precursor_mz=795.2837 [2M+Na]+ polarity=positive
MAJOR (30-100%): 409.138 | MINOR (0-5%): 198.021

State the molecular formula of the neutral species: C18H24F2N2O3S. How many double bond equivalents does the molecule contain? 7. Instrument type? Bruker timsTOF Pro 2. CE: 20/40/60 eV combined. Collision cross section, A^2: 274.8.
